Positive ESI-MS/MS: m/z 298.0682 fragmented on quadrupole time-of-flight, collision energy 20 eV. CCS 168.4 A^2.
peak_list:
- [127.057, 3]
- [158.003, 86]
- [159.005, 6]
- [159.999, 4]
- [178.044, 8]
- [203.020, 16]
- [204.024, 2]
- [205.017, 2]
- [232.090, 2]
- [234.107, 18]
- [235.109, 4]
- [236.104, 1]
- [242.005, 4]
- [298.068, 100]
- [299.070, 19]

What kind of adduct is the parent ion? [M+H]+
Neutral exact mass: 297.0606
Candidate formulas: C8H12FN3O8 (+0.3 ppm), C12H15N3O2S2 (+1.2 ppm), C9H16FN3O3S2 (-2.7 ppm), C7H15F3NO6P (+6.8 ppm); 52 CHNOPSFCl formulas within 10 ppm
Which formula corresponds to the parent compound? C12H15N3O2S2
What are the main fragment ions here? 242.005 C8H8N3O2S2+; 203.020 C8H11O2S2+; 158.003 C4H4N3O2S+
Deduced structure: O=S(=O)(Nc1ncccn1)c1ccc(C(C)(C)C)s1
